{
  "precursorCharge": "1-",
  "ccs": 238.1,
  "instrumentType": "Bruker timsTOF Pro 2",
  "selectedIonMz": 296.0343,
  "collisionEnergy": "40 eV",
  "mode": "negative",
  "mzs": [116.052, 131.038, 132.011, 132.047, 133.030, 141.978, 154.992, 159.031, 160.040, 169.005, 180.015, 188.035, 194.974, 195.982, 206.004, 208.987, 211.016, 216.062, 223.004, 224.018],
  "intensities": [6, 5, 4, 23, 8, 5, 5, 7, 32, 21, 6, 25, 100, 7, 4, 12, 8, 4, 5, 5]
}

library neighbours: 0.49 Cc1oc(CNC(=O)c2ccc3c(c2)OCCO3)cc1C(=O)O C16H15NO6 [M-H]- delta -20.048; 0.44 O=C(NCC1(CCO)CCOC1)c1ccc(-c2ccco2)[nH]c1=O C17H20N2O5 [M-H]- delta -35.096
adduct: [M-H]-
formula: C13H12ClNO5
precursor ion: C13H11ClNO5-
rdbe: 8
groups: carboxylic acid; amide; benzene ring; aryl chloride
smiles: O=C(NC1(C(=O)O)CC1)c1cc(Cl)c2c(c1)OCCO2
